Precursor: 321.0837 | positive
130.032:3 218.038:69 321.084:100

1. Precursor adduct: [M+H]+
2. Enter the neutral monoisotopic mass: 320.0766
3. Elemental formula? C14H16N4OS2
4. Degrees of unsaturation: 9
5. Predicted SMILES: Cc1nc(Nc2ccccn2)sc1C(=O)N1CCSCC1
6. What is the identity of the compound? N-[4-METHYL-5-(THIOMORPHOLINE-4-CARBONYL)-1,3-THIAZOL-2-YL]PYRIDIN-2-AMINE
7. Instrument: Orbitrap ID-X
8. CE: NCE 20%
